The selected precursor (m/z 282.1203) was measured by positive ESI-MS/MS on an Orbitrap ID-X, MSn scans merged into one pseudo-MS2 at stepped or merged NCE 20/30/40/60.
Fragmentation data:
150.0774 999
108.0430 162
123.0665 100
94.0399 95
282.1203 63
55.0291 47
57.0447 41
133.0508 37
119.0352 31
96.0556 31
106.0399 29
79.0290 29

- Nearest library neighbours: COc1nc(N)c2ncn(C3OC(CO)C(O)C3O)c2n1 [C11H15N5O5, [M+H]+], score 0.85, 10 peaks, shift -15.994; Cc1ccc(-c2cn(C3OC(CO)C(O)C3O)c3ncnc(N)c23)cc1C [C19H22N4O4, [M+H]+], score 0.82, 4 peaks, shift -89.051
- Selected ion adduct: [M+H]+
- Proposed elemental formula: C11H15N5O4
- Based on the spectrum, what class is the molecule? Nucleosides, nucleotides, and analogues / Purine nucleosides
- Predicted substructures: alcohol; imidazole; pyrimidine
- What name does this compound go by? N6-Methyladenosine
- Molecular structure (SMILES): CNc1ncnc2c1ncn2C1OC(CO)C(O)C1O
